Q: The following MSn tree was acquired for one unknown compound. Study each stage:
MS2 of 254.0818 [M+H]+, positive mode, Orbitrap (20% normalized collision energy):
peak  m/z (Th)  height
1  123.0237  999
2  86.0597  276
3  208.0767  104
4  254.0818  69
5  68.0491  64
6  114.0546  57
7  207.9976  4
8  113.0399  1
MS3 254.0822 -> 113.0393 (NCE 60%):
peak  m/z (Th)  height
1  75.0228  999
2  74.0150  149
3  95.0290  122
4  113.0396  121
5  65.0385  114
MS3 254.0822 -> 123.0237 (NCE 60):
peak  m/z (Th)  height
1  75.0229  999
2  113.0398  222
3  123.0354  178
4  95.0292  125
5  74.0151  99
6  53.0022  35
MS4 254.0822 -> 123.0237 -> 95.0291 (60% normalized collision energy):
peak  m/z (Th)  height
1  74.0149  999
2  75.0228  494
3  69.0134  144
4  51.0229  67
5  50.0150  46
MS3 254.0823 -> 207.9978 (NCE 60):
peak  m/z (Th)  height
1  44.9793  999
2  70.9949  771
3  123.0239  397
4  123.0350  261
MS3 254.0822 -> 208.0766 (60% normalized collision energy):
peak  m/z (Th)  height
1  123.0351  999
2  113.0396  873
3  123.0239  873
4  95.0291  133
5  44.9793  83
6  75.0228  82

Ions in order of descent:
C12H13FNO4+ -(C5H9NO3)-> C7H4FO+ -(CO)-> C6H4F+
C12H13FNO4+ -(CH2O2)-> C11H11FNO2+
Formula: C12H12FNO4
Smiles: O=C(O)C1CC(O)CN1C(=O)c1ccc(F)cc1
